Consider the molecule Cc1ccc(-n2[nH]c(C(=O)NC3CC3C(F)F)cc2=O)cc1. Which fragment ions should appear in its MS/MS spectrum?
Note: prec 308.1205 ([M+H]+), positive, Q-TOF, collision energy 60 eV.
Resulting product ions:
77.040 / 100, 146.061 / 86, 91.055 / 83, 79.056 / 74, 118.066 / 64 = C5H9FNO+, 103.055 / 51, 201.066 / 46 = C11H9N2O2+, 130.053 / 45
Ion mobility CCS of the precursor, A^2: 173.3
